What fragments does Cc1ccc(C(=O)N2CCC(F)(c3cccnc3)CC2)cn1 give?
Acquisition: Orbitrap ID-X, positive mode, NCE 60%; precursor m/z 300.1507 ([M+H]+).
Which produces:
s [above 30% of base peak]: 120.0439 [C7H6NO+]; 92.0490 [C6H6N+]; 149.0705 [C8H9N2O+]; 110.0596 [C6H8NO+]; 122.0596 [C7H8NO+]
m [5-30%]: 94.0647 [C6H8N+]; 65.0383 [C5H5+]; 121.0756 [C7H9N2+]; 132.0803 [C9H10N+]
w [below 5%]: 159.0912 [C10H11N2+]; 138.0710 [C8H9FN+]; 93.0570 [C6H7N+]
